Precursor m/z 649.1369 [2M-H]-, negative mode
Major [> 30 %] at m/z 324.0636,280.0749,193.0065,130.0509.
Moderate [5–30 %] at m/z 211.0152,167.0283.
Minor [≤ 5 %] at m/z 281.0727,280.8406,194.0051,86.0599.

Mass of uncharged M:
325.0717
Formula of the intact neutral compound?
C15H16ClNO5
Which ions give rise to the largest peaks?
324.0636 C15H15ClNO5-, 280.0749 C14H15ClNO3-, 193.0065 C10H6ClO2-, 167.0283 C9H8ClO-, 130.0509 C5H8NO3-
Structure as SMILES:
O=C(O)C1COCCN1C(=O)C1COc2ccc(Cl)cc2C1
What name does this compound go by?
4-(6-chloro-3,4-dihydro-2H-1-benzopyran-3-carbonyl)morpholine-3-carboxylic acid
Instrument:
Bruker timsTOF Pro 2
Which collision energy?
40 eV
CCS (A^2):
234.7
